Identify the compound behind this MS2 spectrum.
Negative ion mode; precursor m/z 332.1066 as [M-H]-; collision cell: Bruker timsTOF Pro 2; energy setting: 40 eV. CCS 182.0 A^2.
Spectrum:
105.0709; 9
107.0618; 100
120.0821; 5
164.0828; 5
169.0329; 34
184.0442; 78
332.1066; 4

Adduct [M-H]- -> M = 332.1066 + 1.0073 = 333.1139 Da
Candidates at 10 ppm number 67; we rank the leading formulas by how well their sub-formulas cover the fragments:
C17H12FN7 +0.2 ppm, 100%
C13H17F2N3O5 +0.7 ppm, 100%
C16H19N3O3S -2.5 ppm, 100%
C14H13F2N7O -3.3 ppm, 100%
NOTE: C16H19N3O3S and C17H12FN7 tie on coverage -> reporting C16H19N3O3S (-2.5 ppm, RDBE 9)
Assigned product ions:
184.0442 C8H10NO2S-, loss of C8H8N2O
169.0329 C8H9O2S-, loss of C8H9N3O
164.0828 C8H10N3O-, loss of C8H8O2S
107.0618 C6H7N2-, loss of C10H11NO3S
105.0709 C8H9-, loss of C8H9N3O3S
Substructure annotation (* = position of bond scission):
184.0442 *NS(=O)(=O)c1cc(C)ccc1C
169.0329 *S(=O)(=O)c1cc(C)ccc1C
164.0828 *NCC(=O)Nc1ccc(C)nc1
107.0618 *Nc1ccc(C)nc1
Hence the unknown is c1cc(C)ncc1NC(=O)CNS(=O)(=O)c1cc(C)ccc1C, corresponding to C16H19N3O3S.
